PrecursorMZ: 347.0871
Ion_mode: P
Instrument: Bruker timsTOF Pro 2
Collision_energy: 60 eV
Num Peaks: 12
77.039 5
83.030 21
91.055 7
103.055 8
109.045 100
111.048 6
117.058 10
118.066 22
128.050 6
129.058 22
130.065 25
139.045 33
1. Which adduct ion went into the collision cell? [M+H]+
2. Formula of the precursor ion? C17H16FN2O3S+
3. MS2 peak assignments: 130.065 C9H8N+; 129.058 C9H7N+; 128.050 C9H6N+; 118.066 C8H8N+; 117.058 C8H7N+; 109.045 C7H6F+; 83.030 C5H4F+
4. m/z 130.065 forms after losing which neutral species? C8H8FNO3S
5. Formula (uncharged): C17H15FN2O3S
6. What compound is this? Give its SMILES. c1c(F)ccc(OC)c1CNS(=O)(=O)c1cnc2ccccc2c1
